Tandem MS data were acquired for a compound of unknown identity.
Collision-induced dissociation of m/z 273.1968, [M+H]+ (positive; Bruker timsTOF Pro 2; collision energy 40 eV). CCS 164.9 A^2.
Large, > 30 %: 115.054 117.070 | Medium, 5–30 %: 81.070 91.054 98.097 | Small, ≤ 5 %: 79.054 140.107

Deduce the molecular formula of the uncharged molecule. C17H24N2O
Enter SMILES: CC(=O)NC1CCC(NCC2Cc3ccccc32)CC1
